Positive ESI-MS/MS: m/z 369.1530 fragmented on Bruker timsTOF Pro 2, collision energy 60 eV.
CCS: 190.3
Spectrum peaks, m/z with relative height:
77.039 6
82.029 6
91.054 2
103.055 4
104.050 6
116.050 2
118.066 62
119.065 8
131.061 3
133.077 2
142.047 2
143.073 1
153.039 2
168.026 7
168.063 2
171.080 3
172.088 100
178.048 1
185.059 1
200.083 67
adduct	[M+H]+
formula	C20H18F2N4O
name	1-(6,7-difluoro-1,2,3,4-tetrahydroquinolin-1-yl)-2-(4-methyl-5-phenyl-4H-1,2,4-triazol-3-yl)ethan-1-one
smiles	Cn1c(CC(=O)N2CCCc3cc(F)c(F)cc32)nnc1-c1ccccc1
